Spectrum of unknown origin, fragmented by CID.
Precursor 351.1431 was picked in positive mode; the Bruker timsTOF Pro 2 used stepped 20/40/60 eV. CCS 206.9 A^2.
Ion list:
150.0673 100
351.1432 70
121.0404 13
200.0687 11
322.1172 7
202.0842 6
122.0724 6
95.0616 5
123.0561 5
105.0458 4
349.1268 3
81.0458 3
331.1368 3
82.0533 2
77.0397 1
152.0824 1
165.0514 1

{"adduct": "[M+H]+", "precursor_ion": "C17H18F3N4O+", "fragments": "322.1172 C16H15F3N3O+, 202.0842 C10H11F3N+, 200.0687 C10H9F3N+, 150.0673 C7H8N3O+, 123.0561 C6H7N2O+, 121.0404 C6H5N2O+", "formula": "C17H17F3N4O", "rdbe": "10", "groups": "amide; secondary amine; benzene ring; pyrazole; trifluoromethyl", "smiles": "C1Cc2n[nH]c(C(=O)N3CCc4cc(C(F)(F)F)ccc4C3)c2CN1"}
